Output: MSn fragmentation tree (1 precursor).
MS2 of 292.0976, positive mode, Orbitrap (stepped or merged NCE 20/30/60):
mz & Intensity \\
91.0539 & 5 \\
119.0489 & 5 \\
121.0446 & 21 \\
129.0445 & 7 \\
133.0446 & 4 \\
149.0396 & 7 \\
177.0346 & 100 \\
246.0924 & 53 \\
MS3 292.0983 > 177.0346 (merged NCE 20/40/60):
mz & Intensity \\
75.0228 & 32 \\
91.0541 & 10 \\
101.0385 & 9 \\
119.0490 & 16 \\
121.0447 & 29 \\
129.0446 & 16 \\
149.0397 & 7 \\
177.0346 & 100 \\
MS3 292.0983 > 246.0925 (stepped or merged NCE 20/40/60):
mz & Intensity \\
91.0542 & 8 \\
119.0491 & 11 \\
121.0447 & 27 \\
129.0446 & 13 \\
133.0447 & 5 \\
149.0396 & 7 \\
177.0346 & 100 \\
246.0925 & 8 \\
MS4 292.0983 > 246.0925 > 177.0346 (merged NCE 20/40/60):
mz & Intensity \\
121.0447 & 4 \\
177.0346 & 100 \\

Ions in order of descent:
C15H15FNO4+ -(C5H9NO2)-> C10H6FO2+
C15H15FNO4+ -(CH2O2)-> C14H13FNO2+ -(C4H7N)-> C10H6FO2+
ADDUCT	[M+H]+
FORMULA	C15H14FNO4
SMILES	Cc1c(C(=O)N2CCCC2C(=O)O)oc2c(F)cccc12
